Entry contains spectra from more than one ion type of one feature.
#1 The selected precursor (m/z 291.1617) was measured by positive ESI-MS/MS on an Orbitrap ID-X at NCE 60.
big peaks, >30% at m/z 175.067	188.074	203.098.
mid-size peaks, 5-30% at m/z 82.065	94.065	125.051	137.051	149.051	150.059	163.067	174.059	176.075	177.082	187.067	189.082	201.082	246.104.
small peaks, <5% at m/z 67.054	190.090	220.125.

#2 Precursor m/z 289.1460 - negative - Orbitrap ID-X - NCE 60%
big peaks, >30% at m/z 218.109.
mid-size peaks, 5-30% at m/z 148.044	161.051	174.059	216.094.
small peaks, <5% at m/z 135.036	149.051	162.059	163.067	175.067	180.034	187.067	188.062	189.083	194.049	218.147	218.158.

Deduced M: 290.1544 from 291.1617 as [M+H]+, 290.1533 from 289.1460 as [M-H]-.
formula	C15H19FN4O
fragments	from the [M+H]+ precursor, 203.098 C12H12FN2+; 188.074 C11H9FN2+; 187.067 C11H8FN2+; 176.075 C10H9FN2+; 175.067 C10H8FN2+
smiles	CCNC(=O)N1CCC(c2nc3c(F)cccc3[nH]2)CC1
